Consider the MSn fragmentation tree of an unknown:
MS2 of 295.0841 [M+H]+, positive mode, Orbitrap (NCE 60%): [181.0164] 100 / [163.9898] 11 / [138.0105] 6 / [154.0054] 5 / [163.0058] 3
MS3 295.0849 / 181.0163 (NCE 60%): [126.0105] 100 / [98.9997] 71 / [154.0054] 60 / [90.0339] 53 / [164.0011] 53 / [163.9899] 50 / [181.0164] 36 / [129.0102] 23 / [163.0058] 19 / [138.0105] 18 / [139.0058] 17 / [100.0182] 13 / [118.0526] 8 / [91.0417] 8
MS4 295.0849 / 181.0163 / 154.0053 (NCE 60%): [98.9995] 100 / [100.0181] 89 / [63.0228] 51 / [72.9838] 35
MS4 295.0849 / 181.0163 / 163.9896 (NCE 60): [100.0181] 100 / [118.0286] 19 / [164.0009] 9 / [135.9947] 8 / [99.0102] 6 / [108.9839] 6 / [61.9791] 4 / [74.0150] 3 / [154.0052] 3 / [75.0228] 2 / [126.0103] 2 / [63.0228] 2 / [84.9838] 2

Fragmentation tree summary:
C14H16ClN2O3+, minus C6H10O2 gives C8H6ClN2O+, minus CHN gives C7H5ClNO+
C14H16ClN2O3+, minus C6H10O2 gives C8H6ClN2O+, minus H3N gives C8H3ClNO+
Q: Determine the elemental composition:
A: C14H15ClN2O3
Q: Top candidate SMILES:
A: O=c1c2ccc(Cl)cc2ncn1CC1(O)CCCOC1
